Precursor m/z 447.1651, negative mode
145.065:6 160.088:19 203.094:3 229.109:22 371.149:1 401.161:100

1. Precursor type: [M+HCOO]-
2. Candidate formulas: C21H21F3N4O (+0.4 ppm), C9H24F5N8O2P (-2.7 ppm), C26H26O2S (+3.8 ppm), C11H25ClF2N10S (+7.0 ppm), C17H28Cl2N6O (-8.1 ppm); 127 CHNOPSFCl formulas within 10 ppm
3. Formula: C21H21F3N4O
4. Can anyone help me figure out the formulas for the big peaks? 401.161 C21H20F3N4O-, 229.109 C12H13N4O-, 160.088 C9H10N3-
5. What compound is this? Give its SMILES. Cc1nc2c(cc1C(=O)NC1CC(c3ccc(C(F)(F)F)cc3)C1)c(C)nn2C
6. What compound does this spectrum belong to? 1,3,6-trimethyl-N-[(1r,3r)-3-[4-(trifluoromethyl)phenyl]cyclobutyl]-1H-pyrazolo[3,4-b]pyridine-5-carboxamide
7. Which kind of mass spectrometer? Bruker timsTOF Pro 2
8. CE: 20/40/60 eV combined
9. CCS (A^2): 212.3
